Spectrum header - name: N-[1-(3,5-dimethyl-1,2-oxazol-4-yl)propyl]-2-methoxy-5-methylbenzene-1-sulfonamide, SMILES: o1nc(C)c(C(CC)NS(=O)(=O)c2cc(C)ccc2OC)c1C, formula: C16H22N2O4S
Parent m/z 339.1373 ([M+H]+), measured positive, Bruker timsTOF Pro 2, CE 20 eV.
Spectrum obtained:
minor [below 5%]:
91.0548 [C7H7+] / 93.0712 [C7H9+] / 98.0611 [C5H8NO+] / 137.0607 / 178.1239 / 203.0386 / 339.1385 [C16H23N2O4S+]
moderate [5-30%]:
96.0815 [C6H10N+] / 169.0328 [C8H9O2S+]
major [above 30% of base peak]:
138.0921 [C8H12NO+] / 185.0274 [C8H9O3S+] / 242.0853 [C11H16NO3S+]
